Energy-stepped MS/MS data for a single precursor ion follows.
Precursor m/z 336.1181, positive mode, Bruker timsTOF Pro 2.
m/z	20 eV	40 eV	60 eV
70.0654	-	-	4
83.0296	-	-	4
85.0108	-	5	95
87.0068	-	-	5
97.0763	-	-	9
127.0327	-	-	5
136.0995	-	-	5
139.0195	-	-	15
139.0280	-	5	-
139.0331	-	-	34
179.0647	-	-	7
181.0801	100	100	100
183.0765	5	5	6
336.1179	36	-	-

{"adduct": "[M+H]+", "fragments": "139.0195 C7H4FO2+", "formula": "C16H18FN3O2S", "name": "2-fluoro-4-hydroxy-N-{2-[2-(pyrrolidin-1-yl)-1,3-thiazol-4-yl]ethyl}benzamide", "smiles": "O=C(NCCc1csc(N2CCCC2)n1)c1ccc(O)cc1F"}
